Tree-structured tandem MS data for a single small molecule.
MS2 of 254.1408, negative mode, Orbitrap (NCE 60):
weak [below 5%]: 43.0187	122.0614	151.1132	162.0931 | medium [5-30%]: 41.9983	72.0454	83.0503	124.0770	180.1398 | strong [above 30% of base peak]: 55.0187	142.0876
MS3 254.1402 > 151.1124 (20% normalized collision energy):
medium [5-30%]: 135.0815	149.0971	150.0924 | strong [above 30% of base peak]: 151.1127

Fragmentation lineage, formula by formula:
C13H20NO4- -(C3H5NO3)-> C10H15O-
Q: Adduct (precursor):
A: [M-H]-
Q: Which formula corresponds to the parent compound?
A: C13H21NO4
Q: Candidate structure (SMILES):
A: CC1CCCN(C(=O)C2CCCOC2)C1C(=O)O
